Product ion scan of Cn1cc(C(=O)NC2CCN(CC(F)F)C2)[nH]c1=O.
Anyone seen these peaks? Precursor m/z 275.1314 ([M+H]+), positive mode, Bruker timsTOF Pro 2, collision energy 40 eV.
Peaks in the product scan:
| m/z | rel. int. |
|---|---|
| 69.044 | 10 |
| 92.031 | 5 |
| 94.046 | 4 |
| 97.040 | 6 |
| 125.035 | 100 |
| 134.078 | 30 |
| 151.105 | 5 |
| 166.062 | 3 |
CCS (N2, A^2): 158.4
